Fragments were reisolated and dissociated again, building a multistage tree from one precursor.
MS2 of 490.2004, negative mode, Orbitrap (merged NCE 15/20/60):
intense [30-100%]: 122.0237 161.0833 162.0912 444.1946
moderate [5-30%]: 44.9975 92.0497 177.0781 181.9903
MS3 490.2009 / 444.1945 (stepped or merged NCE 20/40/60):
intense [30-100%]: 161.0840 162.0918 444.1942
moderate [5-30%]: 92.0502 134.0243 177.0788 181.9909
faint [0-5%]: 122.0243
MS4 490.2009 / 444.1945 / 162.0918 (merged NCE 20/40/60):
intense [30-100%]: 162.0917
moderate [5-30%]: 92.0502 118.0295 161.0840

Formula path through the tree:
C24H32N3O6S-, minus CH2O2 gives C23H30N3O4S-, minus C13H18N2O3S gives C10H12NO-
Q: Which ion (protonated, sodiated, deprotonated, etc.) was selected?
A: [M+HCOO]-
Q: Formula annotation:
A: C23H31N3O4S
Q: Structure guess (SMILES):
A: CC(C)C(=O)Nc1ccc(S(=O)(=O)NCCCN2CCOC(c3ccccc3)C2)cc1
